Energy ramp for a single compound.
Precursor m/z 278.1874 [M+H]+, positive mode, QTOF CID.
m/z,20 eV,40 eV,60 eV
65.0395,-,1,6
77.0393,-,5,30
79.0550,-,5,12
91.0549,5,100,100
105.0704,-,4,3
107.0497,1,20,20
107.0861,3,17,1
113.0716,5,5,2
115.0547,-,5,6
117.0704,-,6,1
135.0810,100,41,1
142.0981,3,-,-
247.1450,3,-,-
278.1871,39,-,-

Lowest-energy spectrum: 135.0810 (C9H11O+) on top. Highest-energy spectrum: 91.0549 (C7H7+) on top.
formula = C15H23N3O2
smiles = CCOc1ccccc1CN(C)CCN1CCNC1=O
name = 1-(2-{[(2-ethoxyphenyl)methyl](methyl)amino}ethyl)imidazolidin-2-one
